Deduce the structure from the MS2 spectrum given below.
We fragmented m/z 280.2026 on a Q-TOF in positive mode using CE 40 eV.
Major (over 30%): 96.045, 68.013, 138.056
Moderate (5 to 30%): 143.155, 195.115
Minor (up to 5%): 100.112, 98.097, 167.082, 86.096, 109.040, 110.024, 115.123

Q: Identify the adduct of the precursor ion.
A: [M+H]+
Q: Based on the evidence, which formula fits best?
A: C15H25N3O2
Q: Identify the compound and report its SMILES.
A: CCCN1CCCN(C(=O)c2c(CC)noc2C)CC1
Q: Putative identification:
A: 1-(3-ethyl-5-methyl-1,2-oxazole-4-carbonyl)-4-propyl-1,4-diazepane
